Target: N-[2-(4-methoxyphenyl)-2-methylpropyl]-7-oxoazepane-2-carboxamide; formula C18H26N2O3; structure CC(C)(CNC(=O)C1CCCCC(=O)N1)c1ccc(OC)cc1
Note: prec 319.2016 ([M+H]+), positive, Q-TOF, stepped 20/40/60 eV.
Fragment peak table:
mass = 77.039; rel_int = 3; ion = C6H5+ | mass = 84.081; rel_int = 5; ion = C5H10N+ | mass = 91.055; rel_int = 7; ion = C7H7+ | mass = 109.066; rel_int = 3; ion = C7H9O+ | mass = 112.077; rel_int = 25; ion = C6H10NO+ | mass = 121.066; rel_int = 70; ion = C8H9O+ | mass = 135.081; rel_int = 6; ion = C9H11O+ | mass = 157.098; rel_int = 12; ion = C7H13N2O2+ | mass = 163.113; rel_int = 47; ion = C11H15O+ | mass = 180.139; rel_int = 4; ion = C11H18NO+ | mass = 211.145; rel_int = 25; ion = C11H19N2O2+ | mass = 319.202; rel_int = 100; ion = C18H27N2O3+
Ion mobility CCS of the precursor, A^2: 170.1
